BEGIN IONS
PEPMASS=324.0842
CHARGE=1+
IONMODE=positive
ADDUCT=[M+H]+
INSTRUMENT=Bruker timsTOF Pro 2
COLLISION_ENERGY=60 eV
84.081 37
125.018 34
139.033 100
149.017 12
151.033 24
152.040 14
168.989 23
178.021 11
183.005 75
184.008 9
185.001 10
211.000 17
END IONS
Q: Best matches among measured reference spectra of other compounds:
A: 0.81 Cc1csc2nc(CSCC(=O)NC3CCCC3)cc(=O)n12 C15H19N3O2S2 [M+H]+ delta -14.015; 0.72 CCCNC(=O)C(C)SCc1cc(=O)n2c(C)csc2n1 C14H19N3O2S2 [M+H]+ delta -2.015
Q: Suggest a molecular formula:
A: C14H17N3O2S2
Q: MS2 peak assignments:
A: 183.005 C7H7N2S2+; 151.033 C7H7N2S+; 139.033 C6H7N2S+; 125.018 C5H5N2S+; 84.081 C5H10N+
Q: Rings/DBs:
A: 8
Q: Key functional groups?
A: lactam, thioether, thiazole, pyrimidine
Q: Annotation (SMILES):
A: Cc1csc2nc(CSC3CCCCNC3=O)cc(=O)n12
